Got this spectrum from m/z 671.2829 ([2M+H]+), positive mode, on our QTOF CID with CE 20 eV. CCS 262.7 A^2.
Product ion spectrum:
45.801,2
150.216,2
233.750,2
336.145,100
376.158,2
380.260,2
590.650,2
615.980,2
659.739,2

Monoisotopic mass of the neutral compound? 335.1382. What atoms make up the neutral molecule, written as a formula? C18H17N5O2. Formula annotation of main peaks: 336.145 C18H18N5O2+.
